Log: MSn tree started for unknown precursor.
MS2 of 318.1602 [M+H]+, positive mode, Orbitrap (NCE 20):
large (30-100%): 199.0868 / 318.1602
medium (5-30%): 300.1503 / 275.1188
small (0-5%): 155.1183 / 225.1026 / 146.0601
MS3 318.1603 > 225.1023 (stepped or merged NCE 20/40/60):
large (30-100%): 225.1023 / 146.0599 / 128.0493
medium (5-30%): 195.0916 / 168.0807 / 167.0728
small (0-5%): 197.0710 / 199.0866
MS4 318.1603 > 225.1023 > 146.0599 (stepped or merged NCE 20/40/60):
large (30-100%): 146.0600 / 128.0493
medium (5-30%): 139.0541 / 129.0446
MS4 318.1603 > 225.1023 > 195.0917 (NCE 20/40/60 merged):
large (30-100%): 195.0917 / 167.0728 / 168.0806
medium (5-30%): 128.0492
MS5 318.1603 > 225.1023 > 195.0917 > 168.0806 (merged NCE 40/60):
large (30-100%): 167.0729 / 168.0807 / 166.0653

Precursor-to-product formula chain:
C20H20N3O+ -(C6H7N)-> C14H13N2O+ -(C5H5N)-> C9H8NO+
C20H20N3O+ -(C6H7N)-> C14H13N2O+ -(CH2O)-> C13H11N2+ -(CHN)-> C12H10N+
Formula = C20H19N3O
Smiles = c1cc(C(=O)N2CCN(c3ccccc3)CC2)nc2ccccc12
